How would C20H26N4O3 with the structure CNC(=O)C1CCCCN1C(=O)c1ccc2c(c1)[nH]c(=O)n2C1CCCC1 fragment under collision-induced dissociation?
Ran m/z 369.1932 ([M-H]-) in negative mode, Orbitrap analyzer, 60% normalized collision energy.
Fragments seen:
BIG PEAKS, > 30 % at m/z 270.0876 [C14H12N3O3-]	242.0926 [C13H12N3O2-]	201.1024 [C12H13N2O-]	172.0508 [C9H6N3O-]	158.0353 [C8H4N3O-]	133.0401 [C7H5N2O-]	132.0323 [C7H4N2O-]	41.9980 [CNO-].
MID-SIZE PEAKS, 5–30 % at m/z 310.1546 [C18H20N3O2-]	226.0979 [C13H12N3O-]	167.0819 [C8H11N2O2-]	128.0712.
